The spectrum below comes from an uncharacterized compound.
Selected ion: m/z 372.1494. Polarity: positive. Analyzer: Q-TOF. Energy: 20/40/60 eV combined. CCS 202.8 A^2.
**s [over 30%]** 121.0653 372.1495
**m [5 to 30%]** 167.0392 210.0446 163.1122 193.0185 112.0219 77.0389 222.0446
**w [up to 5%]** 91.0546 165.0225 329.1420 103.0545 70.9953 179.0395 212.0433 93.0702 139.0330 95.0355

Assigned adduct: [M+H]+. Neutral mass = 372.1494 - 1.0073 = 371.1421 Da.
82 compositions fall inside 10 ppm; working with C18H21N5O2S (+1.4 ppm; RDBE 11).
Fragments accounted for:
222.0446 C8H8N5OS+, loss of C10H14O
210.0446 C7H8N5OS+, loss of C11H14O
193.0185 C7H5N4OS+, loss of C11H17NO
167.0392 C6H7N4S+, loss of C12H15NO2
163.1122 C11H15O+, loss of C7H7N5OS
121.0653 C8H9O+, loss of C10H13N5OS
77.0389 C6H5+, loss of C12H17N5O2S; phenyl
Compound: 4-methyl-N-[(2-methyl-4-propoxyphenyl)methyl]-2-(4H-1,2,4-triazol-3-yl)-1,3-thiazole-5-carboxamide. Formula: C18H21N5O2S. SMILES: CCCOc1ccc(CNC(=O)c2sc(-c3nnc[nH]3)nc2C)c(C)c1.
